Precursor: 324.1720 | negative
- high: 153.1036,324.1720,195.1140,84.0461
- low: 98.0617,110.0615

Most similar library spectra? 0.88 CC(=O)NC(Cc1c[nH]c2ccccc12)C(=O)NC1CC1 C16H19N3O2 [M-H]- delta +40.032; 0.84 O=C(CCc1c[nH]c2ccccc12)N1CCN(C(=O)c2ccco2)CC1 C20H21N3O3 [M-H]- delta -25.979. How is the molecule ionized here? [M-H]-. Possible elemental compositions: C19H23N3O2 (+0.8 ppm), C13H29Cl2N5 (-2.2 ppm), C16H24FN3O3 (-2.7 ppm), C14H29FNO4P (-7.8 ppm); 28 CHNOPSFCl formulas within 10 ppm. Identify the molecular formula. C19H23N3O2. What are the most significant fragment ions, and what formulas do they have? 195.1140 C10H15N2O2-, 153.1036 C8H13N2O-, 84.0461 C4H6NO-. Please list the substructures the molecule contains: amide, benzene ring, indole, piperazine. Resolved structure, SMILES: O=C(CCc1c[nH]c2ccccc12)N1CCN(C(=O)C2CC2)CC1. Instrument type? Bruker timsTOF Pro 2. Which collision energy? stepped 20/40/60 eV. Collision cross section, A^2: 176.6.
